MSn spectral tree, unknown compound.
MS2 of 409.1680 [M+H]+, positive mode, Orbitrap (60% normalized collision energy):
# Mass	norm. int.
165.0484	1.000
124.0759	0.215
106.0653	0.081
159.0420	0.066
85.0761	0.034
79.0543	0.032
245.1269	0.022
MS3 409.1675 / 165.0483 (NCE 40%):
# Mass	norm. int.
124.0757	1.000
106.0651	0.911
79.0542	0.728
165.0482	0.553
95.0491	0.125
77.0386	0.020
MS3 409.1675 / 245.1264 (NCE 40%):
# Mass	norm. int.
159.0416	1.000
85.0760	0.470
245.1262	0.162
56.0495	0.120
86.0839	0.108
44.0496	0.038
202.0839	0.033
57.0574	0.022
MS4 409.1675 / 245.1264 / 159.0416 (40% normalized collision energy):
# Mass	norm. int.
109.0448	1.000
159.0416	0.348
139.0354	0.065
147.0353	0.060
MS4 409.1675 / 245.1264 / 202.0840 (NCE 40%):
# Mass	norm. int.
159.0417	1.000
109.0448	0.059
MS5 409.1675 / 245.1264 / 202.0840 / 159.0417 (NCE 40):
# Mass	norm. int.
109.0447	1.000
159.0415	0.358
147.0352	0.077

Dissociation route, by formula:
C20H24F3N4S+, minus C12H15F3N2 gives C8H9N2S+
C20H24F3N4S+, minus C8H8N2S gives C12H16F3N2+, minus C4H10N2 gives C8H6F3+
C20H24F3N4S+, minus C8H8N2S gives C12H16F3N2+, minus C2H5N gives C10H11F3N+, minus C2H5N gives C8H6F3+
Proposed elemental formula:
C20H23F3N4S
Any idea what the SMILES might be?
Cc1cc(C)nc(NC(=S)N2CCN(Cc3ccc(C(F)(F)F)cc3)CC2)c1
